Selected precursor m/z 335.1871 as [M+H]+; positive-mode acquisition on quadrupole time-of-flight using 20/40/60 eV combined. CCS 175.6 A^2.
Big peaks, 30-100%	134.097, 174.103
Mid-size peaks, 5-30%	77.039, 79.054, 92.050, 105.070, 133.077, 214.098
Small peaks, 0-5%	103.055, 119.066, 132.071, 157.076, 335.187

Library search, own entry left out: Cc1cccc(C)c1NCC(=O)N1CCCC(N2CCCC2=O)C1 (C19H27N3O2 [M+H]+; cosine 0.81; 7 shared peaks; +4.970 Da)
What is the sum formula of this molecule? C20H22N4O
Major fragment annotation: 214.098 C12H12N3O+, 174.103 C10H12N3+, 134.097 C9H12N+, 133.077 C8H9N2+, 105.070 C8H9+, 92.050 C6H6N+, 79.054 C6H7+, 77.039 C6H5+
Annotation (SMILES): Cc1cccc(C)c1NCC(=O)Nc1ccccc1-n1nccc1C
